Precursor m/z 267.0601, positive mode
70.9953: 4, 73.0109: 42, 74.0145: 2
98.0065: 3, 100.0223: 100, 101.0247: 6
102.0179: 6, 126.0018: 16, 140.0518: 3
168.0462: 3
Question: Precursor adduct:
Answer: [M+H]+
Question: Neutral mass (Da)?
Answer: 266.0525
Question: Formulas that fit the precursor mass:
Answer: C12H11FN2O2S (+1.1 ppm), C20H7F (-1.3 ppm), C11H13ClF2O3 (+2.6 ppm), C7H7ClN10 (-5.8 ppm), C14H12ClFO2 (+6.9 ppm); 36 CHNOPSFCl formulas within 10 ppm
Question: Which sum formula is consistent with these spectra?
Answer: C12H11FN2O2S
Question: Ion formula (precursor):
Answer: C12H12FN2O2S+
Question: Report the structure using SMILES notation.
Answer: COc1cc(NC(=O)c2scnc2C)ccc1F
Question: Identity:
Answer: N-(4-fluoro-3-methoxyphenyl)-4-methyl-1,3-thiazole-5-carboxamide
Question: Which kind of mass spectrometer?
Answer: Bruker timsTOF Pro 2
Question: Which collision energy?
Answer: 40 eV
Question: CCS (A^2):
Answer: 158.9
